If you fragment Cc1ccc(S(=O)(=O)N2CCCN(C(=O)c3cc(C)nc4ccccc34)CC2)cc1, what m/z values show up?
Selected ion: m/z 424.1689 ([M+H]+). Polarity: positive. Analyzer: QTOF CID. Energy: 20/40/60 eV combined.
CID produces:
mz,intensity
142.066,7
143.073,73
157.089,6
170.060,10
170.097,4
171.067,5
424.170,100
CCS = 200.3
